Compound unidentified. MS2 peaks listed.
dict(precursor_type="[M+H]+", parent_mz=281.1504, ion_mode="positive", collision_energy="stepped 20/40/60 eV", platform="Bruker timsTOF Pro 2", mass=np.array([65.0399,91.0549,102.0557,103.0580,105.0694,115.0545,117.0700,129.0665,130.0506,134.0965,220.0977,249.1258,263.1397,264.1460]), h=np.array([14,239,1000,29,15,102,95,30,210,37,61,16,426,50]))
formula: C14H20N2O4
smiles: COC(=O)N(C)CC(=O)NC(CO)Cc1ccccc1
